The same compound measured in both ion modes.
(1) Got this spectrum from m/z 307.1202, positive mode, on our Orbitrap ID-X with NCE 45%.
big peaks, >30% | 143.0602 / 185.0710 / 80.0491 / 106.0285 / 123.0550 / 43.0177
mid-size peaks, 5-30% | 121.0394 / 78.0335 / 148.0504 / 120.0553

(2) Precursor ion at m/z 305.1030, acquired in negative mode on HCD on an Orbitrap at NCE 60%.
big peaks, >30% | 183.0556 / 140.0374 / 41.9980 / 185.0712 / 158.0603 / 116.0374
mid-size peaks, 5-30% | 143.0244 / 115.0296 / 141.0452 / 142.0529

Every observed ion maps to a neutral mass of 306.1129 from 307.1202 as [M+H]+; 306.1103 from 305.1030 as [M-H]-.
Formula: C17H14N4O2
Fragments: from the [M-H]- precursor, 185.0712 C11H9N2O-; 183.0556 C11H7N2O-; 158.0603 C10H8NO-; 140.0374 C9H4N2-; 41.9980 CNO-
Smiles: CC(=O)c1ccc2[nH]cc(C=NNC(=O)c3ccncc3)c2c1
